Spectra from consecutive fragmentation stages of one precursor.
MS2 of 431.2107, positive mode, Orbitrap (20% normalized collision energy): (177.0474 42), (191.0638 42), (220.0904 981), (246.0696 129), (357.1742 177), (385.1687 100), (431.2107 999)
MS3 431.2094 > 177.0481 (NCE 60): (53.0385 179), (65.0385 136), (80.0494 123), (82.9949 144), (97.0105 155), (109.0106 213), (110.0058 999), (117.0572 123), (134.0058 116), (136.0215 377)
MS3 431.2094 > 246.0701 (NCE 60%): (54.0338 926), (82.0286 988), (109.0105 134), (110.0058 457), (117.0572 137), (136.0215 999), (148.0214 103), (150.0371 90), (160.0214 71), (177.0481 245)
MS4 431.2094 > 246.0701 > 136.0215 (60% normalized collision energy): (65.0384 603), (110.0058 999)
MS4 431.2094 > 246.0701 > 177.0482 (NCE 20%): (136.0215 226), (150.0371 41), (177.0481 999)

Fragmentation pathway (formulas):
C22H31N4O3S+ -(C13H22N2O3)-> C9H9N2S+
C22H31N4O3S+ -(C10H19NO2)-> C12H12N3OS+ -(C3H3NO)-> C9H9N2S+
Adduct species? [M+H]+. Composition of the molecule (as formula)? C22H30N4O3S. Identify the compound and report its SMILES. CCOC(=O)C1CCC(CNC(=O)N2CCCn3nc(-c4cccs4)cc3C2)CC1.
